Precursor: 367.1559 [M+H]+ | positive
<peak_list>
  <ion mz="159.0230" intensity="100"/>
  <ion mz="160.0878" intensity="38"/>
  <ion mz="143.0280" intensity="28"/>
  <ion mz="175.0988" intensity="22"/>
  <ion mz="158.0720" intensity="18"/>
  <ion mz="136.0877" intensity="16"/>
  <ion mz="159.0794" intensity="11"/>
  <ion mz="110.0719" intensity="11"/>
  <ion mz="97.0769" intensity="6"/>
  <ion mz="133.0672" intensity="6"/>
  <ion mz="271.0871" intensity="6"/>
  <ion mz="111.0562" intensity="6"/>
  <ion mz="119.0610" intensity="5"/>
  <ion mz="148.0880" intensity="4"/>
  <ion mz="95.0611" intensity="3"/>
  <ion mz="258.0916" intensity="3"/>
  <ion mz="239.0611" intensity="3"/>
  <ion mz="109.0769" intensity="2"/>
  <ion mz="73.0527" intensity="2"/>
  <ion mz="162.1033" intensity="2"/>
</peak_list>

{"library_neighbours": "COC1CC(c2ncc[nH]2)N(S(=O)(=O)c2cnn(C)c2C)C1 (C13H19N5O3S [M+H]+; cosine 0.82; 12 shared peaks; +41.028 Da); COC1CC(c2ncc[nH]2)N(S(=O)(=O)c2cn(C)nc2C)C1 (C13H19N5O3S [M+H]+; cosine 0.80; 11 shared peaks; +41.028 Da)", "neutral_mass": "366.1474", "formula": "C15H22N6O3S", "groups": "methoxy; sulfonamide; pyrrolidine; pyrazole", "smiles": "COC1CC(c2nc(C3CC3)n[nH]2)N(S(=O)(=O)c2cnn(C)c2C)C1", "instrument": "Bruker timsTOF Pro 2", "collision_energy": "40 eV"}
